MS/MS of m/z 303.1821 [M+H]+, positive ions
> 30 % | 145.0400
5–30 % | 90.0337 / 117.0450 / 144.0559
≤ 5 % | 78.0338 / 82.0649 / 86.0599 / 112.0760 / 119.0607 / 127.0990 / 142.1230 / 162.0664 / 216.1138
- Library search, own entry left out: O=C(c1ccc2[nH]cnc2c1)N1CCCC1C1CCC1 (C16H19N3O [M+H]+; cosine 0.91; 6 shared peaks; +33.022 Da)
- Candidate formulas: C16H22N4O2 (+1.8 ppm), C15H27ClN2O2 (-4.2 ppm), C10H24F2N4O4 (-5.8 ppm), C13H26N4O2S (-9.3 ppm), C14H21F3N4 (+9.9 ppm); 16 CHNOPSFCl formulas within 10 ppm
- Give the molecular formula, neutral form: C16H22N4O2
- Molecular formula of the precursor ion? C16H23N4O2+
- Anyone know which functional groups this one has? amide; tertiary amine; pyridine; morpholine; pyrazole
- SMILES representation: CC(C)(CN1CCOCC1)NC(=O)c1cnn2ccccc12
- State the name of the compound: N-[2-methyl-1-(morpholin-4-yl)propan-2-yl]pyrazolo[1,5-a]pyridine-3-carboxamide
- Instrument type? Bruker timsTOF Pro 2
- Which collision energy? 60 eV
- Collision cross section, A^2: 172.0
